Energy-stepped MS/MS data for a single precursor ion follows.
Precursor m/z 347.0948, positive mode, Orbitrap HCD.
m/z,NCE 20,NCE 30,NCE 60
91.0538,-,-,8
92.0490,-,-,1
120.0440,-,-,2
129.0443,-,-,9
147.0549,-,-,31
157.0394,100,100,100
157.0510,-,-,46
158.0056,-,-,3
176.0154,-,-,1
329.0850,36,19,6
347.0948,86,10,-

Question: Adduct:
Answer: [M+H]+
Question: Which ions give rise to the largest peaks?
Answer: 329.0850 C19H13N4S+; 157.0394 C9H5N2O+
Question: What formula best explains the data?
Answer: C19H14N4OS
Question: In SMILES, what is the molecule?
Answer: Cc1nc(-c2ccccc2NC(=O)c2ccc3nccnc3c2)cs1
